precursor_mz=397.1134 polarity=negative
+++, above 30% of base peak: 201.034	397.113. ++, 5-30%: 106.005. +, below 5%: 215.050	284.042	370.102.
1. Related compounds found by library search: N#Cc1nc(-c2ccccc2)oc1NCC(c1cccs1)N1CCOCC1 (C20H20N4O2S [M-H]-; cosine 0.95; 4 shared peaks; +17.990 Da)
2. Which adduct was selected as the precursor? [M-H]-
3. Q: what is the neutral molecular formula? C20H19FN4O2S
4. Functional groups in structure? tertiary amine; nitrile; benzene ring; morpholine; thiophene; aryl fluoride
5. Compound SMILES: C1COCCN1C(CNc1oc(-c2ccc(F)cc2)nc1C#N)c1cccs1
6. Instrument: Bruker timsTOF Pro 2
7. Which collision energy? stepped 20/40/60 eV
8. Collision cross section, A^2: 198.5
